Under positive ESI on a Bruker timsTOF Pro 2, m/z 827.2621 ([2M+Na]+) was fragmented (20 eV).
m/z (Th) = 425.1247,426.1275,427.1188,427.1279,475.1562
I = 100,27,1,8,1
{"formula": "C19H22N4O4S", "precursor_ion": "C38H44N8NaO8S2+"}
